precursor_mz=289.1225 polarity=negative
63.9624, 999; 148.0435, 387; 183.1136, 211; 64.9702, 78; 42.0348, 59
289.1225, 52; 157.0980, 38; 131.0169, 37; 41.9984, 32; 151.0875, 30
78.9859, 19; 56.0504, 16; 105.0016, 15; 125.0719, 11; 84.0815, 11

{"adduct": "[M-H]-", "candidate_formulas": "C12H22N2O4S (-0.9 ppm), C10H16F2N6O2 (-1.7 ppm), C12H20ClFN4O (-4.1 ppm); 12 CHNOPSFCl formulas within 5 ppm", "formula": "C12H22N2O4S", "fragments": "183.1136 C9H15N2O2-, 157.0980 C7H13N2O2-, 148.0435 C5H10NO2S-, 131.0169 C5H7O2S-, 64.9702 HO2S-, 63.9624 O2S-, 42.0348 C2H4N-, 41.9984 CNO-", "diagnostic_ions": "41.9984 = cyanate", "rdbe": "3", "smiles": "COC1(CNC(=O)N2CCS(=O)(=O)CC2C)CCC1", "instrument": "Orbitrap ID-X, MSn scans merged into one pseudo-MS2", "collision_energy": "stepped or merged NCE 15/20/40/60"}
